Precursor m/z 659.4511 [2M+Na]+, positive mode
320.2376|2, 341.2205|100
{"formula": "C19H30N2O2", "fragments": "341.2205 C19H30N2NaO2+", "instrument": "Bruker timsTOF Pro 2", "collision_energy": "20 eV", "ccs": "272.4"}
